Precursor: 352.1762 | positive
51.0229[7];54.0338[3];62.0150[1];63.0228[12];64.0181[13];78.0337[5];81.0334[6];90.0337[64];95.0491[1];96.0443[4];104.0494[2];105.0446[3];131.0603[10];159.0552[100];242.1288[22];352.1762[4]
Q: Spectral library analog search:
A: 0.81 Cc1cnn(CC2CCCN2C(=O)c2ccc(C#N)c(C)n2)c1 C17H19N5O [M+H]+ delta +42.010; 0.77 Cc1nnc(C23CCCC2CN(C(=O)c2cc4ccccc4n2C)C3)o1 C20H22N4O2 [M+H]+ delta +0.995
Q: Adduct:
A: [M+H]+
Q: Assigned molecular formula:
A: C19H21N5O2
Q: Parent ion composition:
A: C19H22N5O2+
Q: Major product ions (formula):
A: 242.1288 C14H16N3O+; 159.0552 C9H7N2O+; 90.0337 C6H4N+; 64.0181 C4H2N+; 63.0228 C5H3+
Q: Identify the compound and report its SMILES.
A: Cc1ccc(OC2CCCN(C(=O)c3c(C)nc4ccccn34)C2)nn1
Q: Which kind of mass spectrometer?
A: Orbitrap ID-X, MSn scans merged into one pseudo-MS2
Q: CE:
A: merged NCE 20/30/40/60
